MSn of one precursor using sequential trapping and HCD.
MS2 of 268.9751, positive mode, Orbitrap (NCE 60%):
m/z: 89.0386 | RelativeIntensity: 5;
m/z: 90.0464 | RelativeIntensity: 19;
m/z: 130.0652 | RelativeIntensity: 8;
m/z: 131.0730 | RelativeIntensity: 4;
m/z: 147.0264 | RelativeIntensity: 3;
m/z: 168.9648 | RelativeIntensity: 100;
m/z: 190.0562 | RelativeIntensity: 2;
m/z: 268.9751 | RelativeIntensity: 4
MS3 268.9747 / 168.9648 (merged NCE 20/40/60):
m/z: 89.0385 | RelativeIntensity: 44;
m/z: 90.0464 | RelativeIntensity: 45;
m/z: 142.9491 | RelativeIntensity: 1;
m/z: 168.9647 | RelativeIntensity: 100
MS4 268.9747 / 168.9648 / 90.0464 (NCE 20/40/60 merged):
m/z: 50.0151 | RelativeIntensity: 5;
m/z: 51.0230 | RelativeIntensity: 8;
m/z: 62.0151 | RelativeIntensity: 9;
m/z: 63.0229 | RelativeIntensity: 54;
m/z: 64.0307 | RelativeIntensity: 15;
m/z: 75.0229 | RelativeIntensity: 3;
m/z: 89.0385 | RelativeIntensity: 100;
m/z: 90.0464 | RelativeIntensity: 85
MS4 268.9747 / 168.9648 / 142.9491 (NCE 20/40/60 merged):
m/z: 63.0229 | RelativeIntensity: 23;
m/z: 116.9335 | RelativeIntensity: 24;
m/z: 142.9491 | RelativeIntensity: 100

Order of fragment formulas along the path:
C10H10BrN2S+, minus C3H4N2S gives C7H6Br+, minus Br gives C7H6+
C10H10BrN2S+, minus C3H4N2S gives C7H6Br+, minus C2H2 gives C5H4Br+
Adduct: [M+H]+. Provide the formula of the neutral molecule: C10H9BrN2S. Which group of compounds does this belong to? Thiazoles. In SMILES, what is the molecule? Nc1ncc(Cc2ccc(Br)cc2)s1.
